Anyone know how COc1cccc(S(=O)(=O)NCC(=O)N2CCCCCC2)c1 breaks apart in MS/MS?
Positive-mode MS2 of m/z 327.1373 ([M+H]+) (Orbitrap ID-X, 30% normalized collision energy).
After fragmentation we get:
Dominant (> 30 %):
100.1120	126.0912	327.1375
Intermediate (5–30 %):
55.0542	83.0854	98.0963	125.0596	155.0161	171.0111	200.0376	309.1272
Minor (≤ 5 %):
135.0553	155.1180	184.0429	219.0803	281.1319
